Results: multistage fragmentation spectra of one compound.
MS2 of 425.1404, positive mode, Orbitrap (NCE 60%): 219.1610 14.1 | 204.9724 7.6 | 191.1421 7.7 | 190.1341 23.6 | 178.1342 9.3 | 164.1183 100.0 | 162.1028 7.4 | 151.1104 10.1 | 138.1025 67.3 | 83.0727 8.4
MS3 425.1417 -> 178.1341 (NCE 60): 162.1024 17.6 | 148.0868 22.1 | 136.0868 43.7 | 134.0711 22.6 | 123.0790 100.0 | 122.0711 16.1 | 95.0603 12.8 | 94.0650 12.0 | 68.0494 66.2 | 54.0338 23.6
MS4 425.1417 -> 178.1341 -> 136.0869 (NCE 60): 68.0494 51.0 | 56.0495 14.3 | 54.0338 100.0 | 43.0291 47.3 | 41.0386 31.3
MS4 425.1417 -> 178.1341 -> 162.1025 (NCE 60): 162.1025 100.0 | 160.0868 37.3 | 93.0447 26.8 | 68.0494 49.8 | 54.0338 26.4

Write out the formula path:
C19H26ClN4O3S+ -(C9H10ClNO3S)-> C10H16N3+ -(C3H6)-> C7H10N3+
C19H26ClN4O3S+ -(C9H10ClNO3S)-> C10H16N3+ -(CH4)-> C9H12N3+
adduct	[M+H]+
formula	C19H25ClN4O3S
smiles	COc1ccc(S(=O)(=O)N2CCCC(c3nnc4n3CCCCC4)C2)cc1Cl
